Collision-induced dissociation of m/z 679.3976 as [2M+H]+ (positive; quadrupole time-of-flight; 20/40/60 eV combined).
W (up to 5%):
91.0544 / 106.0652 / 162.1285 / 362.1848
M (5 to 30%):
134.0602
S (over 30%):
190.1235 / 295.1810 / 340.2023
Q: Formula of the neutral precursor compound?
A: C20H25N3O2
Q: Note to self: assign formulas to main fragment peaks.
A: 340.2023 C20H26N3O2+, 295.1810 C19H23N2O+, 190.1235 C12H16NO+
Q: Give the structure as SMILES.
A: c1ccccc1C(NCc1ccc(C(=O)NC(C)CC)cc1)C(N)=O
